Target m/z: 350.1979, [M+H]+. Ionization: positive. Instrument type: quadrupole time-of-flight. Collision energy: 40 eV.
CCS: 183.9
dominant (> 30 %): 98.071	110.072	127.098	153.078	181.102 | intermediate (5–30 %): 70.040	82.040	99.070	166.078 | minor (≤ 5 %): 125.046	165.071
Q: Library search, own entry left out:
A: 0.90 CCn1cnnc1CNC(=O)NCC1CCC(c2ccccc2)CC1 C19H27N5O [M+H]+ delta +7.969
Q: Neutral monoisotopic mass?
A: 349.1903
Q: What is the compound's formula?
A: C20H23N5O
Q: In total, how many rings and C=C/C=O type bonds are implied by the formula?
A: 12
Q: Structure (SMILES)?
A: CCn1cnnc1CNC(=O)NCc1cccc(-c2cccc(C)c2)c1
